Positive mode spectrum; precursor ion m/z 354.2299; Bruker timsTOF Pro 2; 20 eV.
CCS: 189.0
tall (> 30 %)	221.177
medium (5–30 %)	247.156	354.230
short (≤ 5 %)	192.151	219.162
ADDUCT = [M+H]+
FORMULA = C20H27N5O
SMILES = CC(C)c1n[nH]c(C2CN(C(=O)c3[nH]ccc3C3CC3)CC2C2CC2)n1
